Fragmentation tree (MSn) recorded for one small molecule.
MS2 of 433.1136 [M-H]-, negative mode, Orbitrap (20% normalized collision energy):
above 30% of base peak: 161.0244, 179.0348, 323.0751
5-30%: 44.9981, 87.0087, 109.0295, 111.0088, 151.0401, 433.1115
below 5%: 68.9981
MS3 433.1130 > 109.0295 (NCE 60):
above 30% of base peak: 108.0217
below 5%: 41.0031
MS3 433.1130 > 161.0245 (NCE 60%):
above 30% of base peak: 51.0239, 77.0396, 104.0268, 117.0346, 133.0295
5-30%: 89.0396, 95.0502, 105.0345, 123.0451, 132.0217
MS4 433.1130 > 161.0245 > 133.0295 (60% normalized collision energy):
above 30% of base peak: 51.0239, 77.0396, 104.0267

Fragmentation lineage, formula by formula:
C21H21O10- -(C15H16O8)-> C6H5O2-
C21H21O10- -(C12H16O7)-> C9H5O3- -(CO)-> C8H5O2-
1. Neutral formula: C21H22O10
2. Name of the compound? Robustaside D
3. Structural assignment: O=C1C=CC(O)(C=CC(=O)OCC2OC(Oc3ccc(O)cc3)C(O)C(O)C2O)C=C1
